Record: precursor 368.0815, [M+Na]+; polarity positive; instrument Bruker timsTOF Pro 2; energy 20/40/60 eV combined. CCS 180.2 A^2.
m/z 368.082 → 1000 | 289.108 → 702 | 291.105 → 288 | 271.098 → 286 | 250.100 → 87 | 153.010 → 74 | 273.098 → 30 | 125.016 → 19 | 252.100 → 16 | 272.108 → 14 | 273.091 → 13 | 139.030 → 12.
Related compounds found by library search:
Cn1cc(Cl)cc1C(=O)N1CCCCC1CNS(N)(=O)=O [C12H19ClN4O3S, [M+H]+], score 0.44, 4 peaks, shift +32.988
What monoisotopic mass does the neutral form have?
345.0914
Candidate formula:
C14H20ClN3O3S
Annotated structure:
Cc1ccc(C(=O)N2CCCCC2CNS(N)(=O)=O)c(Cl)c1
